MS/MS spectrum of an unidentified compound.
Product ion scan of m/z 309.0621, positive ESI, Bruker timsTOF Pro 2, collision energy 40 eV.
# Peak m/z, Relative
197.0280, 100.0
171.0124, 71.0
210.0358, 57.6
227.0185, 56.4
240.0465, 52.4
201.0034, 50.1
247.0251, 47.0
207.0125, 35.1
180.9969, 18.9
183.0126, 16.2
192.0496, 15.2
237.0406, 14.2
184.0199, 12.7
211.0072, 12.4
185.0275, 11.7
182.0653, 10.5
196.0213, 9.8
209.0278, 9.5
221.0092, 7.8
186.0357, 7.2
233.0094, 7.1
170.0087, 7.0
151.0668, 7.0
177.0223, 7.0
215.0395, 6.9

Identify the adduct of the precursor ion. [M+H]+. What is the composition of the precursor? C12H13ClF3N2O2+. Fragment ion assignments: 247.0251 C10H7ClF3N2+; 240.0465 C11H10ClFN2O+; 227.0185 C10H6ClF2N2+; 197.0280 C9H7ClFN2+; 171.0124 C7H5ClFN2+. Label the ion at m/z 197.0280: C9H7ClFN2+. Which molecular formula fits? C12H12ClF3N2O2. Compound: N-[4-chloro-3-fluoro-2-(morpholin-4-yl)phenyl]-2,2-difluoroacetamide. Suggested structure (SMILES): C1COCCN1c1c(NC(=O)C(F)F)ccc(Cl)c1F.
